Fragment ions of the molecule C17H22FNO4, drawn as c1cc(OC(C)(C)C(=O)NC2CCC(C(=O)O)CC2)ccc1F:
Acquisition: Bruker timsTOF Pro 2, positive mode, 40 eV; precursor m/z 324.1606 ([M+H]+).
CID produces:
Mass|INTENSITY
77.0389|25
79.0548|135
81.0701|999
86.0604|224
88.0760|71
96.0810|57
109.0648|188
124.0766|31
127.0754|89
142.0868|71
153.0720|56
184.1333|924
Collision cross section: 179.7
